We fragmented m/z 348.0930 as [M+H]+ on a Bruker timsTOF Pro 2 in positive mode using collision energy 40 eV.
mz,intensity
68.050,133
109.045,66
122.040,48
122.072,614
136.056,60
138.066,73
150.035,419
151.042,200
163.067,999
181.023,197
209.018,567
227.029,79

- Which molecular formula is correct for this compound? C15H14FN5O2S
- SMILES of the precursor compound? O=S(=O)(Cc1nc(C2CC2)n[nH]1)c1nccn1-c1cccc(F)c1
- Give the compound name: 3-cyclopropyl-5-({[1-(3-fluorophenyl)-1H-imidazol-2-yl]sulfonyl}methyl)-1H-1,2,4-triazole
